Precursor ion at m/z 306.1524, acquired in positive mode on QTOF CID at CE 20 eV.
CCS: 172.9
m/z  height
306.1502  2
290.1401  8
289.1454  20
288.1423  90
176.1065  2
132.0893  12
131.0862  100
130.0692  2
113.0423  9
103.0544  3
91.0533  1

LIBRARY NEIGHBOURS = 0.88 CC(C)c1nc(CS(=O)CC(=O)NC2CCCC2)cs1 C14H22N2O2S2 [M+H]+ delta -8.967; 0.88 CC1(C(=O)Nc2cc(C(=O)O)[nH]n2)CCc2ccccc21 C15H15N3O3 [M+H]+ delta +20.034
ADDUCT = [M+H]+
CANDIDATE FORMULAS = C17H23NO2S (+0.6 ppm), C10H23N7S2 (-1.7 ppm), C12H23F4NOS (+4.8 ppm); 25 CHNOPSFCl formulas within 10 ppm
FORMULA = C17H23NO2S
PRECURSOR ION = C17H24NO2S+
SMILES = C(NC(=O)C1(c2ccccc2)CCC1)C1(O)CCSCC1
NAME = N-[(4-hydroxythian-4-yl)methyl]-1-phenylcyclobutane-1-carboxamide
